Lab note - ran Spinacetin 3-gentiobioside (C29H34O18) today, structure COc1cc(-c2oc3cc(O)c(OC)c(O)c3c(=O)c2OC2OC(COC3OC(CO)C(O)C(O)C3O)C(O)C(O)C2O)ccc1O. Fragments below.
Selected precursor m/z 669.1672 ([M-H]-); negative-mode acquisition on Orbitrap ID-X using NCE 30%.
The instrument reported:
345.0590 (100)
330.0358 (14)
344.0512 (12)
329.0279 (2)
